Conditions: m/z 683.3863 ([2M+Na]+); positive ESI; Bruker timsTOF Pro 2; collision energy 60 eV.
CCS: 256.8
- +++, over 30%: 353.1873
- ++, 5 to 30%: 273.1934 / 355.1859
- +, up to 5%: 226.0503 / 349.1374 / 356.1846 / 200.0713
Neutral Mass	330.1977
Formula	C16H30N2O3S
Fragments	273.1934 C15H26N2NaO+
Smiles	CCC1CCCCC1NC(=O)NC1CCC(S(C)(=O)=O)CC1
